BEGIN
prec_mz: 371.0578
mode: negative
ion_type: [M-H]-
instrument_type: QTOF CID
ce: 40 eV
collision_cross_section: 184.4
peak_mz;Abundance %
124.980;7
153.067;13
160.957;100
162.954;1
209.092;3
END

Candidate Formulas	C16H18Cl2N2O4 (+1.9 ppm), C18H9ClN8 (+3.2 ppm), C14H17ClF4N2OS (-9.5 ppm); 171 CHNOPSFCl formulas within 10 ppm
Formula	C16H18Cl2N2O4
Precursor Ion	C16H17Cl2N2O4-
Fragments	160.957 C6H3Cl2O-; 153.067 C7H9N2O2-; 124.980 C6H2ClO-
Smiles	CC(Oc1ccc(Cl)cc1Cl)C(=O)NC1CC(=O)N(C(C)C)C1=O
Name	2-(2,4-dichlorophenoxy)-N-[2,5-dioxo-1-(propan-2-yl)pyrrolidin-3-yl]propanamide
